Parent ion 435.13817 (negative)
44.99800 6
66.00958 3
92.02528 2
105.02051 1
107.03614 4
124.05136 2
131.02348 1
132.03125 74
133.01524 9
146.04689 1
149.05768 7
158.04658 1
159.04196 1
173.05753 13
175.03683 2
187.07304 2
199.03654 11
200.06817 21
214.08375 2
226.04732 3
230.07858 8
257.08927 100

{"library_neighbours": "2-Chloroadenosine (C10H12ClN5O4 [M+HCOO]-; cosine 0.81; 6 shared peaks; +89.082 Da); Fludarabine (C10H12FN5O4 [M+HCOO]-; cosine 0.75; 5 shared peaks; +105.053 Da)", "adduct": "[M+HCOO]-", "formula": "C15H18N8O5", "precursor_ion": "C16H19N8O7-", "fragments": "132.03125 C5H2N5-", "rdbe": "11", "groups": "amide, alcohol, imidazole, pyrazole, pyrimidine", "smiles": "CNC(=O)c1cnn(-c2nc(N)c3ncn(C4OC(CO)C(O)C4O)c3n2)c1", "name": "Regadenoson", "instrument": "Orbitrap ID-X", "collision_energy": "NCE 60%"}
